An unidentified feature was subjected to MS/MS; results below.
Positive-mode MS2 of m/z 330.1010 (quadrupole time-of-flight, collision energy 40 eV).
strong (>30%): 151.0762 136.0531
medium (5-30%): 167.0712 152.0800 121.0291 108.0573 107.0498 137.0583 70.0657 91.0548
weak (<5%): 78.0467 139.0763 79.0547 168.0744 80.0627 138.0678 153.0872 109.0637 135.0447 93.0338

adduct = [M+H]+
precursor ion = C14H20NO6S+
fragments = 151.0762 C9H11O2+, 139.0763 C8H11O2+, 136.0531 C8H8O2+, 108.0573 C7H8O+, 107.0498 C7H7O+, 91.0548 C7H7+, 70.0657 C4H8N+
formula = C14H19NO6S
rdbe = 6
groups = carboxylic acid; methoxy; sulfonamide; benzene ring; pyrrolidine
smiles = c1(C)cc(OC)c(OC)cc1S(=O)(=O)N1CCCC1C(=O)O
